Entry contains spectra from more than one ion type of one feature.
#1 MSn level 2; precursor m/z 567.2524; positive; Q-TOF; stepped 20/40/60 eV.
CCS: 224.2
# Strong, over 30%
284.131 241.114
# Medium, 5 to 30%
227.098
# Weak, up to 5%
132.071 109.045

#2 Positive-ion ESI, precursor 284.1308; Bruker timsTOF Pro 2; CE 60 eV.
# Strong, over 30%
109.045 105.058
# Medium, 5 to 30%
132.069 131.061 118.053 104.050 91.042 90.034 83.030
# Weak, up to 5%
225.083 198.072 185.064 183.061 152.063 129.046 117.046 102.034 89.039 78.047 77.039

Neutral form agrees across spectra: 283.1226 from 567.2524 as [2M+H]+, 283.1235 from 284.1308 as [M+H]+.
FORMULA	C15H14FN5
FRAGMENTS	from the [2M+H]+ precursor, 284.131 C15H15FN5+, 109.045 C7H6F+
SMILES	Cn1nnnc1-c1cccc(NCc2cccc(F)c2)c1
NAME	N-[(3-fluorophenyl)methyl]-3-(1-methyl-1H-1,2,3,4-tetrazol-5-yl)aniline
